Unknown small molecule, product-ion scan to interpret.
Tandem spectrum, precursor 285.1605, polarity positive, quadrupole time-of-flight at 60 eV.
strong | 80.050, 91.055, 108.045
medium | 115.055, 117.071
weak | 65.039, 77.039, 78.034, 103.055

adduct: [M+H]+
neutral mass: 284.1525
precursor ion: C17H21N2O2+
fragments: 117.071 C9H9+, 115.055 C9H7+, 108.045 C6H6NO+, 91.055 C7H7+, 80.050 C5H6N+, 78.034 C5H4N+
diagnostic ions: 91.055 = benzyl/tropylium
formula: C17H20N2O2
rdbe: 9
groups: amide; benzene ring; morpholine
smiles: Cn1cccc1C(=O)N1CCOCC1Cc1ccccc1
